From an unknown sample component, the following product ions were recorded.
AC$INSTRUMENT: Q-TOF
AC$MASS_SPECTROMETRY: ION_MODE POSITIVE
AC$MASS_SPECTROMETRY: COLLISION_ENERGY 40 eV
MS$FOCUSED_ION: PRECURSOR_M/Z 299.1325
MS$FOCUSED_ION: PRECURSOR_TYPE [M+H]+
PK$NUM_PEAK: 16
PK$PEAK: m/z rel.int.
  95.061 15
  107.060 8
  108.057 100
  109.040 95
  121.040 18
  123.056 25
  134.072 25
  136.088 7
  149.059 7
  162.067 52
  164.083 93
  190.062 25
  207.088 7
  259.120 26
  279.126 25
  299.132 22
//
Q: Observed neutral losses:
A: FH (hydrogen fluoride) to 279.126
Q: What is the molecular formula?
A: C13H16F2N4O2
Q: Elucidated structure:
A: Cc1nc(-c2cnn(C)c2)oc1C(=O)NC(C)C(C)(F)F
